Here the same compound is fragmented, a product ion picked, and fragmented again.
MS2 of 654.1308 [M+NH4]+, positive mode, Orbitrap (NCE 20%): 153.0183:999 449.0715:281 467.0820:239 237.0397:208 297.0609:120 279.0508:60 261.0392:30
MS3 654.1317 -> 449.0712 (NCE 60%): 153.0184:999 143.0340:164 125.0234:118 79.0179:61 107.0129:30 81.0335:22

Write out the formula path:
C27H28NO18+ -(C7H11NO6)-> C20H17O12+
Q: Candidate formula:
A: C27H24O18
Q: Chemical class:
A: Phenylpropanoids and polyketides > Tannins
Q: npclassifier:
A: Shikimates and Phenylpropanoids > Phenolic acids (C6-C1)
Q: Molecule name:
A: 1,2,6-Trigalloylglucose
Q: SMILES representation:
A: O=C(OCC1OC(OC(=O)c2cc(O)c(O)c(O)c2)C(OC(=O)c2cc(O)c(O)c(O)c2)C(O)C1O)c1cc(O)c(O)c(O)c1
Q: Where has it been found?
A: Punica granatum, Juglans mandshurica, Oenothera laciniata, Euphorbia helioscopia and 14 more
